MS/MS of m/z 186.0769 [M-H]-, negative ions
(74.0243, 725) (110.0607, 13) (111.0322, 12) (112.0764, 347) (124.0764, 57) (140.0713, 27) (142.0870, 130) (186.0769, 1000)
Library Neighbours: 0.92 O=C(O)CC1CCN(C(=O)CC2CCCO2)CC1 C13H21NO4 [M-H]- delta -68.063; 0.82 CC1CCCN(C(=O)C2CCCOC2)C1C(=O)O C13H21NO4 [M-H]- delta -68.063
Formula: C8H13NO4
Diagnostic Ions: 74.0243 = glycinate
Groups: carboxylic acid, amide
Smiles: O=C(NCC(=O)O)C1CCOCC1
Instrument: Orbitrap ID-X
Collision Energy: NCE 20/30/60 merged
